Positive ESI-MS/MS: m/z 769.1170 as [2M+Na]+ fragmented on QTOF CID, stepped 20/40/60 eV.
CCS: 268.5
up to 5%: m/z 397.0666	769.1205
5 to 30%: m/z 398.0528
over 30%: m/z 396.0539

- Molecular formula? C16H12FN5O3S
